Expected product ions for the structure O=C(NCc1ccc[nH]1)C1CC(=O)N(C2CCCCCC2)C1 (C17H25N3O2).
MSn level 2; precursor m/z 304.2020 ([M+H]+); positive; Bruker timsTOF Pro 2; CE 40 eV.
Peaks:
mz:80.050 | h:100
mz:84.045 | h:7
mz:97.102 | h:6
mz:100.040 | h:10
mz:112.039 | h:13
mz:126.128 | h:7
mz:129.067 | h:19
Ion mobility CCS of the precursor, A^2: 176.0
